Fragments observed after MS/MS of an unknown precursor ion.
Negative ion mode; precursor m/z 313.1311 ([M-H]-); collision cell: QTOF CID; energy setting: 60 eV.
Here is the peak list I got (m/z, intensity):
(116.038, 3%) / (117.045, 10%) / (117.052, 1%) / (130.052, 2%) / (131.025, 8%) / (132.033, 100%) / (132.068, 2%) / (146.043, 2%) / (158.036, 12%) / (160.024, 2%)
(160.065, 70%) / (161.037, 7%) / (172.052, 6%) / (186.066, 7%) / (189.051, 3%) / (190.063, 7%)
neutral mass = 314.1379
precursor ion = C16H17N4O3-
fragments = 190.063 C9H8N3O2-; 186.066 C10H8N3O-; 161.037 C8H5N2O2-; 160.065 C9H8N2O-; 158.036 C8H4N3O-; 132.033 C7H4N2O-; 131.025 C7H3N2O-; 117.045 C7H5N2-
formula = C16H18N4O3
rdbe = 10
groups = amide; lactam; benzene ring; piperazine; imidazole
smiles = CCn1c(=O)[nH]c2ccc(C(=O)N3CC(=O)N(C)C4CC43)cc21
